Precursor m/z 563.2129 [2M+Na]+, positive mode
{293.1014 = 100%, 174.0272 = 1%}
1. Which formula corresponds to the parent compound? C14H14N4O2
2. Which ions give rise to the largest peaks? 293.1014 C14H14N4NaO2+
3. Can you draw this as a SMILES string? Cn1ccnc(NC(=O)N2Cc3ccccc3C2)c1=O
4. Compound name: N-(4-methyl-3-oxo-3,4-dihydropyrazin-2-yl)-2,3-dihydro-1H-isoindole-2-carboxamide
5. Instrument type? Bruker timsTOF Pro 2
6. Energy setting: 20 eV
7. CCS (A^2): 248.4
